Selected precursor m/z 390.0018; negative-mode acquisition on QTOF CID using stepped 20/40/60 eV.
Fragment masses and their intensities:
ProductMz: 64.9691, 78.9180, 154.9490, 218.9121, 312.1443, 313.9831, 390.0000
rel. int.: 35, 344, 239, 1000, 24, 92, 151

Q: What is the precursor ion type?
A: [M-H]-
Q: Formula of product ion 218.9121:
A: C6H4BrO2S-
Q: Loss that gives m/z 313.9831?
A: C2H4O3
Q: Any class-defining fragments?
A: 78.9180 = bromide
Q: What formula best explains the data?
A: C14H18BrNO5S
Q: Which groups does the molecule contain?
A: carboxylic acid, methoxy, sulfonamide, benzene ring, piperidine, aryl bromide
Q: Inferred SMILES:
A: COC1CN(S(=O)(=O)c2ccc(C(=O)O)cc2Br)CCC1C
Q: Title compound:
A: 3-bromo-4-[(3-methoxy-4-methylpiperidin-1-yl)sulfonyl]benzoic acid
